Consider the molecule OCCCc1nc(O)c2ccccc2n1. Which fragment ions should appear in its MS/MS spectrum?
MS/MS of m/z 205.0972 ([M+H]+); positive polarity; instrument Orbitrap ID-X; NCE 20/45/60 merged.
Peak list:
**+++ (> 30 %)** 187.0865 [C11H11N2O+]; 205.0972 [C11H13N2O2+]
**++ (5–30 %)** 68.0493; 92.0493; 115.0541; 120.0442; 142.0650 [C10H8N+]; 144.0806; 146.0598; 170.0600 [C11H8NO+]; 188.0706 [C11H10NO2+]
**+ (≤ 5 %)** 169.0760 [C11H9N2+]
